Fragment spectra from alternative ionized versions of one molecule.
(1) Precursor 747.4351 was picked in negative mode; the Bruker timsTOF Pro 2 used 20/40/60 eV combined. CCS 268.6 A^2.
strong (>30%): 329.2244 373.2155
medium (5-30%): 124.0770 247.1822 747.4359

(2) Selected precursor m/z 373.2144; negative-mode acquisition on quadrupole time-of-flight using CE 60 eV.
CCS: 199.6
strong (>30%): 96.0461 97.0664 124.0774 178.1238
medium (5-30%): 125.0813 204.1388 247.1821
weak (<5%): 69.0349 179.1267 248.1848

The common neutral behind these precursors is 374.2212 from 747.4351 as [2M-H]-, 374.2217 from 373.2144 as [M-H]-.
Q: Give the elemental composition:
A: C21H30N2O4
Q: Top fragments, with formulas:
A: from the [M-H]- precursor, 247.1821 C15H23N2O-; 204.1388 C13H18NO-; 178.1238 C11H16NO-; 124.0774 C7H10NO-; 96.0461 C5H6NO-
Q: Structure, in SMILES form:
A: O=C(N1CCN(C(=O)C2(C(=O)O)CCC2)CC1)C12CC3CC(CC(C3)C1)C2
